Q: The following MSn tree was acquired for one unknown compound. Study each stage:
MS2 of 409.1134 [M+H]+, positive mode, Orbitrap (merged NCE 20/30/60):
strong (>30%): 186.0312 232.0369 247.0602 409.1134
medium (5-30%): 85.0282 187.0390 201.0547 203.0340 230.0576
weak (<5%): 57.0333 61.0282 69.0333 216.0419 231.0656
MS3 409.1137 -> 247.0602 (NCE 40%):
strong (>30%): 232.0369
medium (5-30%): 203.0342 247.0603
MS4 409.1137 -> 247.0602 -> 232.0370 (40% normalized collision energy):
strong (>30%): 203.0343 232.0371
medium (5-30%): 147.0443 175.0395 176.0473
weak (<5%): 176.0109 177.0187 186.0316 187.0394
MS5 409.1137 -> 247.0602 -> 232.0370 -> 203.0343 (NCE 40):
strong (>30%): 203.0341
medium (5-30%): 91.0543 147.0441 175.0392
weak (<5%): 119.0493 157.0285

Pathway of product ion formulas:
C19H21O10+ -(C6H10O5)-> C13H11O5+ -(CH3)-> C12H8O5+ -(CHO)-> C11H7O4+
FORMULA: C19H20O10
CLASS: Organoheterocyclic compounds > Benzopyrans > 1-benzopyrans
NP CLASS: Polyketides / Chromanes
SMILES: COc1c2ccoc2cc2oc(COC3OC(CO)C(O)C(O)C3O)cc(=O)c12
NAME: Khelloside
MAIN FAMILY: Apiaceae
